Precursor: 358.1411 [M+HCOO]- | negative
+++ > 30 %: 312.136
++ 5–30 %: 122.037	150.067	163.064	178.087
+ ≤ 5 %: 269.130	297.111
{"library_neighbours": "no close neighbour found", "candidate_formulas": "C17H19N3O3 (+0.8 ppm), C15H16FN7 (-7.1 ppm), C12H25F2N3S2 (-9.3 ppm); 36 CHNOPSFCl formulas within 10 ppm", "formula": "C17H19N3O3", "fragments": "312.136 C17H18N3O3-; 178.087 C10H12NO2-; 150.067 C7H8N3O-", "rdbe": "10", "name": "3-(8-methoxy-3,4-dihydro-2H-1-benzopyran-3-yl)-1-[(pyridin-3-yl)methyl]urea", "smiles": "COc1cccc2c1OCC(NC(=O)NCc1cccnc1)C2", "instrument": "Bruker timsTOF Pro 2", "collision_energy": "stepped 20/40/60 eV", "ccs": "201.5"}
